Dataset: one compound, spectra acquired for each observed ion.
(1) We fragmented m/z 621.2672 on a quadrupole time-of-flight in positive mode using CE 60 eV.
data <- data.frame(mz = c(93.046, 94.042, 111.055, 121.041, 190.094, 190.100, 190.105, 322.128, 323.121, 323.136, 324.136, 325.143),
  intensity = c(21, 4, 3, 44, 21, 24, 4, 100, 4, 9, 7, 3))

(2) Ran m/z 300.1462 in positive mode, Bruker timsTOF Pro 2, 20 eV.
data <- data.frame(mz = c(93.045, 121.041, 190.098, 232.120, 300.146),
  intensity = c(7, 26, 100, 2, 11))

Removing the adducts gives 299.1390 from 621.2672 as [2M+Na]+; 299.1389 from 300.1462 as [M+H]+.
Formula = C15H17N5O2
Fragments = from the [M+H]+ precursor, 190.098 C10H12N3O+; 121.041 C6H5N2O+; 93.045 C5H5N2+
Smiles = Cc1cnc(C(=O)N2CCCC2c2noc(C3CC3)n2)cn1
